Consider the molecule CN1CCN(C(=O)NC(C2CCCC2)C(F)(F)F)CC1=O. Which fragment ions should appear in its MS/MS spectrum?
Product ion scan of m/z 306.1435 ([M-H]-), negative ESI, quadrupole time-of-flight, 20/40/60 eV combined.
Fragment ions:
Tall (>30%): 306.144, 192.064, 113.073. Medium (5-30%): 286.137, 236.140, 172.058, 68.997. Short (<5%): 111.056.
